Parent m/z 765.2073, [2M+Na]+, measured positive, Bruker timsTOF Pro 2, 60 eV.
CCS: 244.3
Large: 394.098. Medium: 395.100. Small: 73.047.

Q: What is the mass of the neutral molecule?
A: 371.1093
Q: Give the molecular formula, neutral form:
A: C16H16F3N3O4
Q: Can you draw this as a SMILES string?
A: Cc1nc(C2CN(C(=O)COc3cccc(C(F)(F)F)c3)CCO2)no1
